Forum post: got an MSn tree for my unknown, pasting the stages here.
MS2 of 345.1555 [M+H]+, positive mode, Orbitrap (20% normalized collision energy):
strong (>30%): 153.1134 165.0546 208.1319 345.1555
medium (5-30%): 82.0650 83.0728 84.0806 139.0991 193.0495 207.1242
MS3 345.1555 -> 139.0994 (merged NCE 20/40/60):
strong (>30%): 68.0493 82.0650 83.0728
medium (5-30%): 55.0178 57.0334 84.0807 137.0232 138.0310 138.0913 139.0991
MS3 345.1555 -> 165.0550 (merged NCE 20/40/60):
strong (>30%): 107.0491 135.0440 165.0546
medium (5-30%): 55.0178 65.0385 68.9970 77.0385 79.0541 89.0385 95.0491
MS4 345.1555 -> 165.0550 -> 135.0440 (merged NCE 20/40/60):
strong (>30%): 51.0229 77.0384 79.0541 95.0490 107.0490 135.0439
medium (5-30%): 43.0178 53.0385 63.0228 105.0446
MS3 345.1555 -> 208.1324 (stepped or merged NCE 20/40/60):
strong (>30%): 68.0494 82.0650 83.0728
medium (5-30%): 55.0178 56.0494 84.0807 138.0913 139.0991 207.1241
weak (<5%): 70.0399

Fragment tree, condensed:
C17H21N4O4+ -(C9H8N3O3)-> C8H13NO+
C17H21N4O4+ -(C8H12N4O)-> C9H9O3+ -(CH2O)-> C8H7O2+
C17H21N4O4+ -(C5H3N3O2)-> C12H18NO2+
1. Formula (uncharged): C17H20N4O4
2. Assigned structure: c1cnn(C2CCN(C(=O)C(C)Oc3ccc4c(c3)OCO4)CC2)n1
